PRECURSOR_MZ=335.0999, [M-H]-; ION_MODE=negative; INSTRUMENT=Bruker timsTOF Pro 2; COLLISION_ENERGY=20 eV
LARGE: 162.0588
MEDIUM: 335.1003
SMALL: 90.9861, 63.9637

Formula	C12H18F2N4O3S
Smiles	CC1CCN(C(=O)Nc2cnn(CC(F)F)c2)CCS1(=O)=O
